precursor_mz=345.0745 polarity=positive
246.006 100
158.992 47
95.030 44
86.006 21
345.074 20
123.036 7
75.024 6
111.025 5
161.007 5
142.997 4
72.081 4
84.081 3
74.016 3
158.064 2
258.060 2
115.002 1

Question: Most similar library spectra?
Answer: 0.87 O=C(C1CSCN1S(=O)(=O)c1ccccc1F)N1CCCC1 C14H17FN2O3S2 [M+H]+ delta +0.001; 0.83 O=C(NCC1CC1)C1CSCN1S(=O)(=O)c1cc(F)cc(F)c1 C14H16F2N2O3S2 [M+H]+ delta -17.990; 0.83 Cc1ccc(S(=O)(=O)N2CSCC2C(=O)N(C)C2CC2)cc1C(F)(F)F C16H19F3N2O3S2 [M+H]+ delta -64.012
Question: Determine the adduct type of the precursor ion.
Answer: [M+H]+
Question: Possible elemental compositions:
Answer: C14H17FN2O3S2 (+2.2 ppm), C12H9ClN10O (+6.7 ppm), C8H18Cl2N8OS (-8.5 ppm), C11H19Cl2FN4OS (+9.2 ppm); 114 CHNOPSFCl formulas within 10 ppm
Question: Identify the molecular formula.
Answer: C14H17FN2O3S2
Question: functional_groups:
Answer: amide; sulfonamide; thioether; benzene ring; aryl fluoride
Question: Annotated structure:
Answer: N1(S(=O)(=O)c2ccccc2F)CSCC1C(=O)N(C)C1CC1
Question: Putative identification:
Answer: N-cyclopropyl-3-(2-fluorobenzenesulfonyl)-N-methyl-1,3-thiazolidine-4-carboxamide
Question: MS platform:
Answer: Bruker timsTOF Pro 2
Question: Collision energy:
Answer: 20/40/60 eV combined
Question: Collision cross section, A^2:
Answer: 167.0
